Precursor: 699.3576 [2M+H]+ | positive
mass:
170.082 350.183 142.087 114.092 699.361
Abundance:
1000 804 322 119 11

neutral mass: 349.1750
formula: C16H23N5O4
smiles: Cn1cc(N2CCN(C(=O)CN3CCCCC(O)C3=O)CC2=O)cn1
instrument: Bruker timsTOF Pro 2
collision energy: stepped 20/40/60 eV
ccs: 244.5
